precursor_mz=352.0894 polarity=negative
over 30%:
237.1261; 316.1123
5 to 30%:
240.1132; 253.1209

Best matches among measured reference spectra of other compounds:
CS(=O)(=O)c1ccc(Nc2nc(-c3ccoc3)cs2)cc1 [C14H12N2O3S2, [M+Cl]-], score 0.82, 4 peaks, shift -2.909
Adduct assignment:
[M+Cl]-
Formulas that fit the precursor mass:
C14H13F2N7 (-0.2 ppm), C16H19N3O2S (+0.6 ppm), C16H16F5N (-0.9 ppm), C10H25Cl2N5S (-2.4 ppm), C13H17F6NO (-4.5 ppm); 23 CHNOPSFCl formulas within 5 ppm
MolecularFormula:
C16H19N3O2S
What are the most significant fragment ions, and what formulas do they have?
316.1123 C16H18N3O2S-, 237.1261 C15H15N3-
Annotated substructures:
sulfone; aniline nitrogen; benzene ring; pyrimidine
Translate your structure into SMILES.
C1(c2nc(CC)cc(Nc3ccc(S(C)(=O)=O)cc3)n2)CC1
MS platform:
Orbitrap ID-X
Energy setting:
stepped or merged NCE 15/20/60
